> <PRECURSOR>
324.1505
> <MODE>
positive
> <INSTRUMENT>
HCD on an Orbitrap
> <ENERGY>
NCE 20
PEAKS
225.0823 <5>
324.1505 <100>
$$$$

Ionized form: [M+H]+
Which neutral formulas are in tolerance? C19H18FN3O (-0.5 ppm), C14H18F5N3 (+3.5 ppm), C12H15F2N9 (+4.3 ppm); 19 CHNOPSFCl formulas within 5 ppm
What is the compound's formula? C19H18FN3O
Write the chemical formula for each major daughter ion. 225.0823 C14H10FN2+
Report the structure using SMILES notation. O=C(CCc1c(-c2ccc(F)cc2)nc2ccccn12)NC1CC1
